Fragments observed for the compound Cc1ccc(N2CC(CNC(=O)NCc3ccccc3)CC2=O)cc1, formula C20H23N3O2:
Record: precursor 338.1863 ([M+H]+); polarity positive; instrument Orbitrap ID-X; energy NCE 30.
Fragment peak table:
tall [above 30% of base peak]: [205.1334, 91.0538]
medium [5-30%]: [188.1068, 98.0596, 231.1129]
short [below 5%]: [108.0803, 321.1604, 295.1809, 158.0960]
